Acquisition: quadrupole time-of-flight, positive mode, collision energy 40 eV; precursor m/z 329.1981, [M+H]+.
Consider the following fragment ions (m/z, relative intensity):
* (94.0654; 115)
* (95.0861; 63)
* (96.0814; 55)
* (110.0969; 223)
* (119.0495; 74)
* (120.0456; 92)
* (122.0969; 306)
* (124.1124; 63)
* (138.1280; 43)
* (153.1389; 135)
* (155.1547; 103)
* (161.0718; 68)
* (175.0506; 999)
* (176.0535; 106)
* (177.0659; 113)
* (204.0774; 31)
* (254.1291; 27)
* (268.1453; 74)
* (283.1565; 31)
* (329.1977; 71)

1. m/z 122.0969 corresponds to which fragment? C8H12N+
2. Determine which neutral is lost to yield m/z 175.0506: C9H18N2
3. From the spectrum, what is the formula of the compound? C18H24N4O2
4. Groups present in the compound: amide, tertiary amine, piperidine, pyrrolidine, furan, pyrazole
5. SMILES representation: Cc1ccc(-c2cc(C(=O)N3CCCC4(CCN(C)C4)C3)[nH]n2)o1
